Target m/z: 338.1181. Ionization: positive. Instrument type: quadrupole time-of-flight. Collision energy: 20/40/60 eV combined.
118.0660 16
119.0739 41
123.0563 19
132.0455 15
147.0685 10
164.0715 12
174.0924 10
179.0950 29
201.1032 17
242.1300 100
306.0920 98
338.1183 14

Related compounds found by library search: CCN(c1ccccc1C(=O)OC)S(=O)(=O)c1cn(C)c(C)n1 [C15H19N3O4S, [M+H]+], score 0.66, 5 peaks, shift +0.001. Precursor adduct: [M+H]+. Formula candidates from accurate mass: C15H25ClFNS2 (+2.2 ppm), C15H19N3O4S (+3.5 ppm), C10H17F2N7O2S (-7.2 ppm), C17H20ClNO4 (+8.1 ppm), C12H21ClFN5OS (-9.2 ppm); 67 CHNOPSFCl formulas within 10 ppm. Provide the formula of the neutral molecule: C15H19N3O4S. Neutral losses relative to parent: CH4O (methanol) to 306.0920. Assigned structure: c1(NS(=O)(=O)c2cn(C)c(C)n2)c(CC)cccc1C(=O)OC. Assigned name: methyl 2-(1,2-dimethyl-1H-imidazole-4-sulfonamido)-3-ethylbenzoate.
